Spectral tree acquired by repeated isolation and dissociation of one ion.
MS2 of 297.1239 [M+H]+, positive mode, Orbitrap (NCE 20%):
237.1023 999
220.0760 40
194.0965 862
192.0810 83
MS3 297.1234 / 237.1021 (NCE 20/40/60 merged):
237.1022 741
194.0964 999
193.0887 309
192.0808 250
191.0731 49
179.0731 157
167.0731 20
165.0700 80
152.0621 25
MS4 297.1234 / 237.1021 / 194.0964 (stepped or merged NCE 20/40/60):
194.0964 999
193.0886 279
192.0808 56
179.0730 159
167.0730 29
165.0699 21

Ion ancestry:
C17H17N2O3+, minus C2H4O2 gives C15H13N2O+, minus CHNO gives C14H12N+
formula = C17H16N2O3
smiles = CC(=O)OC1Cc2ccccc2N(C(N)=O)c2ccccc21
name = Eslicarbazepine acetate
